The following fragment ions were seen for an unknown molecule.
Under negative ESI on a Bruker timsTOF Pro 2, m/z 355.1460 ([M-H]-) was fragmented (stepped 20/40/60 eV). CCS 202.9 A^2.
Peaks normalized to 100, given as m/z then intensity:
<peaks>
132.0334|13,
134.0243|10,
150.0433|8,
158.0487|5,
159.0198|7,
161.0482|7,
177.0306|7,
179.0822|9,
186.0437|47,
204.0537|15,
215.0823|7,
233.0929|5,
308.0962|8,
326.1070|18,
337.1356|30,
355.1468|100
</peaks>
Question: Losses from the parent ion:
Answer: H2O (water) to 337.1356
Question: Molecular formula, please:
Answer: C20H21FN2O3
Question: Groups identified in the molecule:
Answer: amide, benzene ring, aryl fluoride
Question: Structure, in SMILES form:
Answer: CCOc1ccc(NC(=O)C2CCC2c2ccc(F)cc2)c(C(N)=O)c1
